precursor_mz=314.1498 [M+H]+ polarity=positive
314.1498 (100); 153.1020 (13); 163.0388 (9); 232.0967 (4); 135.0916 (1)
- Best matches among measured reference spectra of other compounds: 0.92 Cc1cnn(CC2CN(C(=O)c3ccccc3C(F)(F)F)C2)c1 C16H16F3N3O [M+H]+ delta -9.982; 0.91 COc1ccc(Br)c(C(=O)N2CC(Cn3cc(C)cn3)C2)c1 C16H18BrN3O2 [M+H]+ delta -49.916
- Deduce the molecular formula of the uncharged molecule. C17H19N3O3
- Suggested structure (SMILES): Cc1cnn(CC2CN(C(=O)c3cccc4c3OCCO4)C2)c1
- Instrument: Orbitrap ID-X
- CE: NCE 20%
